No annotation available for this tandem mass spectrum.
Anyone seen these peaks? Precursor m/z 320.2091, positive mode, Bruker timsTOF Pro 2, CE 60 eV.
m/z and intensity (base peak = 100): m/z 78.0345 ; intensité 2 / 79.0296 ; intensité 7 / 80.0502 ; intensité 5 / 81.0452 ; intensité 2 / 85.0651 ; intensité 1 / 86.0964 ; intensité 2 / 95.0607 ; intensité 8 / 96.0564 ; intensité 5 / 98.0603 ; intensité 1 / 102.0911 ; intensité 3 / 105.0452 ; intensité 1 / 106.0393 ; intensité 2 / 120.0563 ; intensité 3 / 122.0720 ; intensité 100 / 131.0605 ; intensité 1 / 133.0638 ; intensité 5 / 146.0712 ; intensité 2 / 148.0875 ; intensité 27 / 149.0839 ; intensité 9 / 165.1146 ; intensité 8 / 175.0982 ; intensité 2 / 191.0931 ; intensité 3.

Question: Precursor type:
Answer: [M+H]+
Question: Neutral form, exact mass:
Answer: 319.2008
Question: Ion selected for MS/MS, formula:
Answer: C16H26N5O2+
Question: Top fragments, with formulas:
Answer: 165.1146 C8H13N4+; 149.0839 C7H9N4+; 148.0875 C8H10N3+; 122.0720 C6H8N3+; 96.0564 C4H6N3+; 95.0607 C5H7N2+; 80.0502 C5H6N+; 79.0296 C4H3N2+
Question: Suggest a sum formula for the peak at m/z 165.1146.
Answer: C8H13N4+
Question: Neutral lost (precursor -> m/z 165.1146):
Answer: C8H13NO2
Question: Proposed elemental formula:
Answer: C16H25N5O2
Question: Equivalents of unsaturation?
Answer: 7
Question: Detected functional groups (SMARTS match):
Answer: amide, aniline nitrogen, piperazine, pyrimidine
Question: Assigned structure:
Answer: CCC(C)C(=O)NCCC(=O)N1CCN(c2ncccn2)CC1
Question: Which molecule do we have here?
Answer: 2-methyl-N-{3-oxo-3-[4-(pyrimidin-2-yl)piperazin-1-yl]propyl}butanamide
